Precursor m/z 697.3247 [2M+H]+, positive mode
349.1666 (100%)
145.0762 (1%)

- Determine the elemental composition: C20H20N4O2
- What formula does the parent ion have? C40H41N8O4+
- Write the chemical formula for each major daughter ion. 349.1666 C20H21N4O2+
- Unsaturation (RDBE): 13
- Structural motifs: amide, benzene ring, pyrazole
- Predicted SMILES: CNC(=O)c1cccc(CCNC(=O)c2c[nH]nc2-c2ccccc2)c1
- MS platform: Bruker timsTOF Pro 2
- CE: 20 eV
- Collision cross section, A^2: 253.3
